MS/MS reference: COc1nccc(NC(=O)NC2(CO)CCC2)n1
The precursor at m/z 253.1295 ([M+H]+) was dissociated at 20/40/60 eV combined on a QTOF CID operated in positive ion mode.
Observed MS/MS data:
```
mz=94.0408 int=4 [C4H4N3+],
mz=95.0253 int=6 [C4H3N2O+],
mz=109.0407 int=23 [C5H5N2O+],
mz=126.0674 int=100 [C5H8N3O+],
mz=152.0465 int=3 [C6H6N3O2+]
```
